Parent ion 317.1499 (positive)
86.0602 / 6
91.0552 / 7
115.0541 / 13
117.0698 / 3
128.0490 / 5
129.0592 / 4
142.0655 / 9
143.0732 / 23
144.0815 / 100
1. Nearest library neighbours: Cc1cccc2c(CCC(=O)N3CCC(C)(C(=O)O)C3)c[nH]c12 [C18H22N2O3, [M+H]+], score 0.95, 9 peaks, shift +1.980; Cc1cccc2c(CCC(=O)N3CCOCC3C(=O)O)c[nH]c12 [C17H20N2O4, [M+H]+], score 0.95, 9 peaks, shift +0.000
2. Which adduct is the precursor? [M+H]+
3. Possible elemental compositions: C17H20N2O4 (+1.0 ppm), C10H26ClN4O3P (-1.5 ppm), C9H25ClN6O2S (-7.0 ppm), C10H25FN4O2S2 (+7.4 ppm); 46 CHNOPSFCl formulas within 10 ppm
4. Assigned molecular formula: C17H20N2O4
5. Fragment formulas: 144.0815 C10H10N+, 143.0732 C10H9N+, 142.0655 C10H8N+, 129.0592 C9H7N+, 128.0490 C9H6N+, 115.0541 C9H7+, 86.0602 C4H8NO+
6. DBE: 9
7. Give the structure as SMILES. Cc1cccc2c(CCC(=O)N3CCOC(C(=O)O)C3)c[nH]c12
8. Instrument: Bruker timsTOF Pro 2
9. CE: 60 eV
10. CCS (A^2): 165.4
